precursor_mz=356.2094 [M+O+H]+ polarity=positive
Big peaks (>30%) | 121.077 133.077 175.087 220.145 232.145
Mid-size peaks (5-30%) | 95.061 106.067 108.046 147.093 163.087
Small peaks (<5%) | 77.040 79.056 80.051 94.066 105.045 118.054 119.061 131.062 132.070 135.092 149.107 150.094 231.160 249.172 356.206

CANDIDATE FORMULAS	C16H26FN5O2 (+0.5 ppm), C11H27ClFN9 (+3.0 ppm), C19H25N5O (+3.8 ppm), C14H25F4N5 (+7.7 ppm); 20 CHNOPSFCl formulas within 10 ppm
FORMULA	C19H25N5O
GROUPS	urea, pyridine, imidazole
SMILES	Cc1cccc2nc(CNC(=O)NC(C)CCc3cccn3C)cn12
INSTRUMENT	Bruker timsTOF Pro 2
COLLISION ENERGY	stepped 20/40/60 eV
CCS	186.4
